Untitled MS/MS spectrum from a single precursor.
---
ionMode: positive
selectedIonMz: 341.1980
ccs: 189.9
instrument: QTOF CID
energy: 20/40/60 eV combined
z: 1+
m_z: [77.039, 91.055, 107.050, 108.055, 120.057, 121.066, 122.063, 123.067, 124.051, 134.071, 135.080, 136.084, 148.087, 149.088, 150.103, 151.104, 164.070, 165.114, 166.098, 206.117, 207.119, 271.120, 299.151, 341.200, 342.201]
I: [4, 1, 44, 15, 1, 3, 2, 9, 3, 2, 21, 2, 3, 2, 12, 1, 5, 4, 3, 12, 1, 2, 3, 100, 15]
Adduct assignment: [M+H]+
Empirical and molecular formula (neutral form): C19H24N4O2
Canonical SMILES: CCOc1ccc(CCc2nc(-c3cn(C)nc3C(C)C)no2)cc1
Best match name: 5-[2-(4-ethoxyphenyl)ethyl]-3-[1-methyl-3-(propan-2-yl)-1H-pyrazol-4-yl]-1,2,4-oxadiazole
